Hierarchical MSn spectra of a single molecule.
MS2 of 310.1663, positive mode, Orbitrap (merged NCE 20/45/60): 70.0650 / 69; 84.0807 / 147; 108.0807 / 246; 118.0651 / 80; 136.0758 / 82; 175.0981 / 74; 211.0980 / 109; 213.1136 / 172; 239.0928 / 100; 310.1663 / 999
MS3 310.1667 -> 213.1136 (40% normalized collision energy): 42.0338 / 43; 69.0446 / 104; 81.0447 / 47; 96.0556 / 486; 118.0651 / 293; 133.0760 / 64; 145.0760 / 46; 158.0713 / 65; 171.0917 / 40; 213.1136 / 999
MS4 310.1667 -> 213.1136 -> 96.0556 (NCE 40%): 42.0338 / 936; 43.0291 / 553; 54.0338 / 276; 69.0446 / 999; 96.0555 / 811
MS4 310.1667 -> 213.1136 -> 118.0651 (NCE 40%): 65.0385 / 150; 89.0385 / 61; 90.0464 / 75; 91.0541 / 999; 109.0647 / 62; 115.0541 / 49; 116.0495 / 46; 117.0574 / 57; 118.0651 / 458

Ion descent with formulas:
C17H20N5O+ -(C5H7NO)-> C12H13N4+
adduct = [M+H]+
formula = C17H19N5O
smiles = Cc1cccc(-c2nc3nc(CN4CCCC4)cc(=O)n3[nH]2)c1
name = 2-(3-METHYLPHENYL)-5-[(PYRROLIDIN-1-YL)METHYL]-4H,7H-[1,2,4]TRIAZOLO[1,5-A]PYRIMIDIN-7-ONE
